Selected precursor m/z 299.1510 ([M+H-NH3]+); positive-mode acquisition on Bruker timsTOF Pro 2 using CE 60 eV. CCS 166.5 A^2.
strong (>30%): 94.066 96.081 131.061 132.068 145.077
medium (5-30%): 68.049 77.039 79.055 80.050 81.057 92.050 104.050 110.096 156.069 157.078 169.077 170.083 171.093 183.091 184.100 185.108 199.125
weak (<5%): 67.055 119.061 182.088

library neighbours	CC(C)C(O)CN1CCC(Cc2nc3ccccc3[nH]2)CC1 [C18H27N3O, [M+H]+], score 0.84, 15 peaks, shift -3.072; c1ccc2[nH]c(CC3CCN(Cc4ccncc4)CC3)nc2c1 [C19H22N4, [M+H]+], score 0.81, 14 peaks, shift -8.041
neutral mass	315.1695
candidate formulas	C13H22FN5O3 (-1.3 ppm), C16H21N5O2 (+2.4 ppm), C11H22ClN9 (+5.1 ppm), C12H27ClFN3O3 (-7.1 ppm), C10H26ClN5O4 (+9.3 ppm); 24 CHNOPSFCl formulas within 10 ppm
formula	C16H21N5O2
fragments	132.068 C8H8N2+; 131.061 C8H7N2+; 96.081 C6H10N+
name	(2-{4-[(1H-1,3-benzodiazol-2-yl)methyl]piperidin-1-yl}acetyl)urea
smiles	NC(=O)NC(=O)CN1CCC(Cc2nc3ccccc3[nH]2)CC1
